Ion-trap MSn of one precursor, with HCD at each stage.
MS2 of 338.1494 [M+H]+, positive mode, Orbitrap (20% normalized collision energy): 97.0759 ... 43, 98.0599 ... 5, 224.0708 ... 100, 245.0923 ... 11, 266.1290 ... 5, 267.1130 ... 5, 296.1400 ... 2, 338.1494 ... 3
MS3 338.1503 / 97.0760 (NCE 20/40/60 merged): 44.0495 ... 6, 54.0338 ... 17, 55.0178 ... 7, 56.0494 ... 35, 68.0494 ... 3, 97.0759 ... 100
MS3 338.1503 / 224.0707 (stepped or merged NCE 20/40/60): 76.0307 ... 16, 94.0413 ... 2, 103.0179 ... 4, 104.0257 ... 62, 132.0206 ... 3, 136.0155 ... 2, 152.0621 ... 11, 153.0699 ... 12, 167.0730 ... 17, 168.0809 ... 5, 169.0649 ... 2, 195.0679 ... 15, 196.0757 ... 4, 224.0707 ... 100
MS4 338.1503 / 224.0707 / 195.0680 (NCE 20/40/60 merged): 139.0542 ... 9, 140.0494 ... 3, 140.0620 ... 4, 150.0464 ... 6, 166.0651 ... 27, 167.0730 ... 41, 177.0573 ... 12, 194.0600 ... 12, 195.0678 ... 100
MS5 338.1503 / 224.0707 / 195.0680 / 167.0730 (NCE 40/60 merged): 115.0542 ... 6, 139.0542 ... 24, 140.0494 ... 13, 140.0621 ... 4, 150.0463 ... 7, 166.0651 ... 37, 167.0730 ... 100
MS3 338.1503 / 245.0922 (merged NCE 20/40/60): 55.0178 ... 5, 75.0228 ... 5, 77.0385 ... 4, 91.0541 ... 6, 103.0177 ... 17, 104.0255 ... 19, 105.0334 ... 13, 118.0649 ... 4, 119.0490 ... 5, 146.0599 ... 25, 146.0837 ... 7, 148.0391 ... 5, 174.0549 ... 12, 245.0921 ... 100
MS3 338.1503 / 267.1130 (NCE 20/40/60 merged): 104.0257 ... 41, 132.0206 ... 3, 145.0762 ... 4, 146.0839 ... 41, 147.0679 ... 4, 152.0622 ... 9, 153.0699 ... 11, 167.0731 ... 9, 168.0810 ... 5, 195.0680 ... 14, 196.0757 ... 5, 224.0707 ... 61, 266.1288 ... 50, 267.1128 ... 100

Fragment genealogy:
C19H20N3O3+, minus C14H11NO3 gives C5H9N2+
C19H20N3O3+, minus C5H10N2O gives C14H10NO2+, minus CHO gives C13H9NO+, minus CO gives C12H9N+
C19H20N3O3+, minus C6H7N gives C13H13N2O3+
C19H20N3O3+, minus C3H5NO gives C16H15N2O2+
Question: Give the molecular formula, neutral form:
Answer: C19H19N3O3
Question: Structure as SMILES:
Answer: O=C1CCN(C(=O)c2ccc(C(=O)Nc3ccccc3)cc2)CCN1
